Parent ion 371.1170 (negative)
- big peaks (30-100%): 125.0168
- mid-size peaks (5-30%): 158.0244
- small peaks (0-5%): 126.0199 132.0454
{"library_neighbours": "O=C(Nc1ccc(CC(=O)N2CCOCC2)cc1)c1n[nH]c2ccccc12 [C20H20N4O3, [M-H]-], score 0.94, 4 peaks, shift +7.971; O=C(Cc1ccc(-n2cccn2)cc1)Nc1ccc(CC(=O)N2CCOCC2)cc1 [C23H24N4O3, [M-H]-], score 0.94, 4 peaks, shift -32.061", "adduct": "[M-H]-", "neutral_mass": "372.1241", "formula": "C20H21ClN2O3", "smiles": "O=C(Cc1ccccc1Cl)Nc1ccc(CC(=O)N2CCOCC2)cc1", "instrument": "Bruker timsTOF Pro 2", "collision_energy": "40 eV", "ccs": "196.5"}
